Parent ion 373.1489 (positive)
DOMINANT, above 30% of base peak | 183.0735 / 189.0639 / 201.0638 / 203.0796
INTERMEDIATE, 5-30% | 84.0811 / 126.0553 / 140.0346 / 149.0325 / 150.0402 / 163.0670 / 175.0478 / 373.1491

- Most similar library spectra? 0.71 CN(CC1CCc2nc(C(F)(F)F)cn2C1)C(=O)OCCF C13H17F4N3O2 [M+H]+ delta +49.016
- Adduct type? [M+H]+
- Formula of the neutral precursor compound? C16H19F3N4O3
- Deduced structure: COCc1cc(C(=O)N(C)CC2CCc3nc(C(F)(F)F)cn3C2)no1
- Which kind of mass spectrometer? Bruker timsTOF Pro 2
- Collision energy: 40 eV
- Collision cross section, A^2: 177.4
